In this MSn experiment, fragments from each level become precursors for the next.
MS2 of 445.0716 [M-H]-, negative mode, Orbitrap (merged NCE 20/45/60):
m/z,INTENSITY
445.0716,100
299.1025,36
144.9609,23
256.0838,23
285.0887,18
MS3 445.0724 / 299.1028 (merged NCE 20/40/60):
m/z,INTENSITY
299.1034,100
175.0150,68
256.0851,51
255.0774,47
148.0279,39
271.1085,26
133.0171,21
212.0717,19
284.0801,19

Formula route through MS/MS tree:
C22H19Cl2N2O4-, minus C6H4Cl2 gives C16H15N2O4-
FORMULA	C22H20Cl2N2O4
SMILES	COc1ccc(N2C(=O)C3CCCCC3C2=O)cc1NC(=O)c1ccc(Cl)cc1Cl
NAME	2,4-dichloro-N-[5-(1,3-dioxooctahydro-2H-isoindol-2-yl)-2-methoxyphenyl]benzamide
